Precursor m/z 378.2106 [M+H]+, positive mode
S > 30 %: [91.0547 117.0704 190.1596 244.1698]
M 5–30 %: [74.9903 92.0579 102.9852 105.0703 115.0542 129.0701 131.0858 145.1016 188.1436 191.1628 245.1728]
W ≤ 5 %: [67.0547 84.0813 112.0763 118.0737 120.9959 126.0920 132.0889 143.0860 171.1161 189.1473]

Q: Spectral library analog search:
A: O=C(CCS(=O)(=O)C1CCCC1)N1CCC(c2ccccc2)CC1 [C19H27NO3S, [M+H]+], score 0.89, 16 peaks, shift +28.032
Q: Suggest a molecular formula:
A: C21H31NO3S
Q: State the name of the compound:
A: 3-(cyclopentanesulfonyl)-1-[4-(2-phenylethyl)piperidin-1-yl]propan-1-one
Q: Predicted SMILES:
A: O=C(CCS(=O)(=O)C1CCCC1)N1CCC(CCc2ccccc2)CC1
Q: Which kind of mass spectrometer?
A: Bruker timsTOF Pro 2
Q: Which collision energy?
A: 60 eV
Q: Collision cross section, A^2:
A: 200.4
